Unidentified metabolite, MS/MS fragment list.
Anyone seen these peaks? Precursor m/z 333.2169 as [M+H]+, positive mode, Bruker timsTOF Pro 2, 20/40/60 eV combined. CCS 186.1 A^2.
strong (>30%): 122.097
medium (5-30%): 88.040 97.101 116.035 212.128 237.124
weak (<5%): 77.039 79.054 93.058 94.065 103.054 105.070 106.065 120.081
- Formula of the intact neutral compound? C19H28N2O3
- Proposed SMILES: CCc1ccccc1NC(=O)CNC(=O)COC1CCCCC1C
- Give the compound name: N-{[(2-ethylphenyl)carbamoyl]methyl}-2-[(2-methylcyclohexyl)oxy]acetamide
